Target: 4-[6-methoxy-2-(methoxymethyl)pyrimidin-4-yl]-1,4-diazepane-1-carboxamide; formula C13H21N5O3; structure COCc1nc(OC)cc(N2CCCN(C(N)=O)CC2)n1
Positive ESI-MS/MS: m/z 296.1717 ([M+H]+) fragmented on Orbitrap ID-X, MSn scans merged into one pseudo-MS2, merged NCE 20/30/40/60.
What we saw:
56.0130 (10) <C2H2NO+>
56.0495 (14) <C3H6N+>
68.0368 (13) <C3H4N2+>
80.0368 (10) <C4H4N2+>
108.0317 (16) <C5H4N2O+>
123.0552 (11) <C6H7N2O+>
135.0427 (11) <C6H5N3O+>
150.0661 (9) <C7H8N3O+>
164.0818 (8) <C8H10N3O+>
178.0975 (37) <C9H12N3O+>
182.0924 (61) <C8H12N3O2+>
196.1081 (100) <C9H14N3O2+>
210.1238 (78) <C10H16N3O2+>
253.1659 (69) <C12H21N4O2+>
279.1453 (74) <C13H19N4O3+>
296.1719 (18) <C13H22N5O3+>
